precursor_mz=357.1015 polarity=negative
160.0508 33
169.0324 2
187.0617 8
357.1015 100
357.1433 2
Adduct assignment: [M-H]-. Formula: C17H18N4O3S. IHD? 11. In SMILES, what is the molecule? CCc1ccccc1S(=O)(=O)N1CCc2nc3cc[nH]n3c(=O)c2C1. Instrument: Orbitrap ID-X. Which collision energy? 20% (normalized).
